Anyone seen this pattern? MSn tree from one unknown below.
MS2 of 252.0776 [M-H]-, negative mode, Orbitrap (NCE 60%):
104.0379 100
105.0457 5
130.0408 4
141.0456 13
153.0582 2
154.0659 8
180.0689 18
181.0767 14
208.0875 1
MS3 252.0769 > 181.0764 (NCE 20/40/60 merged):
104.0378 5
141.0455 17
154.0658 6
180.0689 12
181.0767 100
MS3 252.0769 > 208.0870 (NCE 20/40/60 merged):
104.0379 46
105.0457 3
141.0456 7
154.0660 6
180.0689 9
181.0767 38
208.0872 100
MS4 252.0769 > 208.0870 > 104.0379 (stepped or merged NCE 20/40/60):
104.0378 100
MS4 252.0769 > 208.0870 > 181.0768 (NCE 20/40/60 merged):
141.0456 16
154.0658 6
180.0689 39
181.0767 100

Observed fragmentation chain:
C14H10N3O2- -(CO2)-> C13H10N3- -(CHN)-> C12H9N2-
What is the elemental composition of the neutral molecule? C14H11N3O2
SMILES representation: O=C(O)c1c[nH]cc1-c1cnn(-c2ccccc2)c1
